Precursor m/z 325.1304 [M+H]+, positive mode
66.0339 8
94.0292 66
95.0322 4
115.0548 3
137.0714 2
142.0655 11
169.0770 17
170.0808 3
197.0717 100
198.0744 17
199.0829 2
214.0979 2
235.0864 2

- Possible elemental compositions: C17H16N4O3 (+2.7 ppm), C16H21ClN2O3 (-2.9 ppm), C12H22FN2O5P (-5.9 ppm), C12H16F4N4O2 (+6.7 ppm), C14H26ClO4P (-8.0 ppm); 48 CHNOPSFCl formulas within 10 ppm
- Formula: C17H16N4O3
- Determine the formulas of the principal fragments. 197.0717 C12H9N2O+; 169.0770 C11H9N2+; 94.0292 C5H4NO+; 66.0339 C4H4N+
- From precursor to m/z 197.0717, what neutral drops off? C5H8N2O2
- Output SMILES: Cc1nc(-c2ccccc2)ncc1C(=O)NC1CCC(=O)NC1=O
- Instrument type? Bruker timsTOF Pro 2
- Energy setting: 40 eV
- Collision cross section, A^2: 182.6
